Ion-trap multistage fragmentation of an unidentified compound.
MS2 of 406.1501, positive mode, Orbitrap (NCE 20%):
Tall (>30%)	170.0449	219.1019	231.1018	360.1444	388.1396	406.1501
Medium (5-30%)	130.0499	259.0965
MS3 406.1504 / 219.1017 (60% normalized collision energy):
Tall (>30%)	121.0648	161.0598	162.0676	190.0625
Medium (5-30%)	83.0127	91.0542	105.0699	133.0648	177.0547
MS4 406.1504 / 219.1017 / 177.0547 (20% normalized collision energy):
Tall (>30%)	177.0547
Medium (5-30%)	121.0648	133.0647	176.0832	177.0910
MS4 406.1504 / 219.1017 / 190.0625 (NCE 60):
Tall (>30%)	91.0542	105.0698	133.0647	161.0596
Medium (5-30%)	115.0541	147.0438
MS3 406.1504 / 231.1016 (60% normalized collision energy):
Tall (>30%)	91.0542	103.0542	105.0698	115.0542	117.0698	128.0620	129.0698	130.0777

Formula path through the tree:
C20H24NO8+, minus C7H9NO5 gives C13H15O3+, minus C3H6 gives C10H9O3+
C20H24NO8+, minus C7H9NO5 gives C13H15O3+, minus C2H5 gives C11H10O3+
C20H24NO8+, minus C6H9NO5 gives C14H15O3+
ADDUCT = [M+H]+
FORMULA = C20H23NO8
SMILES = Cc1c(OCC(=O)NC(CCC(=O)O)C(=O)O)ccc2c(CCC)cc(=O)oc12
NAME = EiM07-16914
